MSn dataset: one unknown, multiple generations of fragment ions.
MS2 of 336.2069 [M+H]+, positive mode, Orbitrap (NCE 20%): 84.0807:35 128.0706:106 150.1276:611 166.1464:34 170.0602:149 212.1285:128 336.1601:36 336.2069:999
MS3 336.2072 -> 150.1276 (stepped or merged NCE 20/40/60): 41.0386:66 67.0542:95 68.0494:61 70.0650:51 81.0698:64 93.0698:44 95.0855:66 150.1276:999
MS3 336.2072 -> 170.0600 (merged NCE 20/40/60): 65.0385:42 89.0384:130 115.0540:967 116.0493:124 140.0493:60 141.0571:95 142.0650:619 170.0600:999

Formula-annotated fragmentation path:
C21H26N3O+ -(C11H10N2O)-> C10H16N+
C21H26N3O+ -(C10H18N2)-> C11H8NO+
Elemental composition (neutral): C21H25N3O. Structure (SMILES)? Cc1ccnc2ccc(C(=O)N3CC(N4CC5CCCC5C4)C3)cc12.
